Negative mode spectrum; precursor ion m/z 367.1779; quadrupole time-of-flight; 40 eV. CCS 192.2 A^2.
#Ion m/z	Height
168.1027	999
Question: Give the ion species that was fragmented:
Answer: [M-H]-
Question: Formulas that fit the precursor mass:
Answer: C20H24N4O3 (+0.9 ppm), C15H27F3N4OS (-1.6 ppm), C15H24F4N4O2 (+4.4 ppm), C15H33ClN4S2 (+4.5 ppm), C17H34Cl2N2S (+8.7 ppm); 58 CHNOPSFCl formulas within 10 ppm
Question: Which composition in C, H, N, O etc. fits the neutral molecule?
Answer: C20H24N4O3
Question: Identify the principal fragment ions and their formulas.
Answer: 168.1027 C9H14NO2-
Question: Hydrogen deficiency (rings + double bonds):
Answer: 11
Question: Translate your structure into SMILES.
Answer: Cc1c(CC(=O)N2C(C(=O)O)CC3CCCCC32)nnn1-c1ccccc1
